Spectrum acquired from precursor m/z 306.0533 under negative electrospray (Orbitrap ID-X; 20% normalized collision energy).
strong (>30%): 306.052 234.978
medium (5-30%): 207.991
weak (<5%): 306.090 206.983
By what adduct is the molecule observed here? [M-H]-
Suggest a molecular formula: C11H12F3N3O2S
What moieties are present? amide, thioether, pyrrolidine, pyrimidine, trifluoromethyl
Structural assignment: O=C(CSc1nc(=O)cc(C(F)(F)F)[nH]1)N1CCCC1
